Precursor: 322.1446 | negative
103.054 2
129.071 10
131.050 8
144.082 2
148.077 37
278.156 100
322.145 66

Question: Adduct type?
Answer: [M-H]-
Question: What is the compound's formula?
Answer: C20H21NO3
Question: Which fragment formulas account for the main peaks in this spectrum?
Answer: 278.156 C19H20NO-; 148.077 C9H10NO-; 131.050 C9H7O-; 129.071 C10H9-
Question: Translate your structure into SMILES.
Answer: CC1Cc2ccccc2C1NC(=O)CCc1ccccc1C(=O)O
Question: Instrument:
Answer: Bruker timsTOF Pro 2
Question: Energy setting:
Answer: 20/40/60 eV combined
Question: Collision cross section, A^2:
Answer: 177.4
